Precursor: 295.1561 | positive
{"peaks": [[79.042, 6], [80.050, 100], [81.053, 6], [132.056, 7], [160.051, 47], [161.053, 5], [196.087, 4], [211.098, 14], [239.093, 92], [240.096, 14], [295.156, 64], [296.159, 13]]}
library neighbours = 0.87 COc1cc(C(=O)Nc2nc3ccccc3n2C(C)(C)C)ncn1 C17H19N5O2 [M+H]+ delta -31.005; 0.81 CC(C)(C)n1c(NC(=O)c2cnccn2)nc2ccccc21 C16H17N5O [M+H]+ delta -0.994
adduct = [M+H]+
neutral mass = 294.1481
candidate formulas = C17H18N4O (+2.6 ppm), C9H19F5N4O (+3.1 ppm), C13H26O5S (-4.3 ppm); 21 CHNOPSFCl formulas within 10 ppm
formula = C17H18N4O
precursor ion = C17H19N4O+
fragments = 239.093 C13H11N4O+; 211.098 C12H11N4+; 196.087 C12H10N3+; 160.051 C8H6N3O+; 132.056 C7H6N3+; 80.050 C5H6N+; 79.042 C5H5N+
smiles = CC(C)(C)n1c(NC(=O)c2ccncc2)nc2ccccc21
instrument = Bruker timsTOF Pro 2
collision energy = 20/40/60 eV combined
ccs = 175.4
